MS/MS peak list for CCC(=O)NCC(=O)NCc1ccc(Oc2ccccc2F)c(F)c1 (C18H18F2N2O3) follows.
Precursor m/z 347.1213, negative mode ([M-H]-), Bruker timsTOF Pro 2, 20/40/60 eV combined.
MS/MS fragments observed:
strong (>30%): 291.096 [C15H13F2N2O2-] 347.122 [C18H17F2N2O3-]
medium (5-30%): 111.025 [C6H4FO-] 138.036 [C7H5FNO-] 165.034 [C12H5O-] 195.058 [C9H8FN2O2-] 205.047 [C12H7F2O-]
weak (<5%): 95.030 [C6H4F-] 136.020 [C7H3FNO-] 185.039
Collision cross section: 192.3
